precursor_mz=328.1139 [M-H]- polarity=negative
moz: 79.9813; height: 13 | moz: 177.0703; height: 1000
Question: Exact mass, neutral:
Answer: 329.1209
Question: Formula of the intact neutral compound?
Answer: C14H20FN3O3S
Question: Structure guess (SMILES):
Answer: NS(=O)(=O)CC1CCN(C(=O)NCc2cccc(F)c2)CC1
Question: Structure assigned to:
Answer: N-[(3-fluorophenyl)methyl]-4-(sulfamoylmethyl)piperidine-1-carboxamide
Question: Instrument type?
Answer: Bruker timsTOF Pro 2
Question: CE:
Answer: 20 eV
Question: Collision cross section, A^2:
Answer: 178.7
